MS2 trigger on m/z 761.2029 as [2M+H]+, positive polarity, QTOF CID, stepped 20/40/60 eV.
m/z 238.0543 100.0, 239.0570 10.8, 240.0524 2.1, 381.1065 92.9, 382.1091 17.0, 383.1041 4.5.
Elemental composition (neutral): C16H20N4O3S2. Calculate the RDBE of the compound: 9.
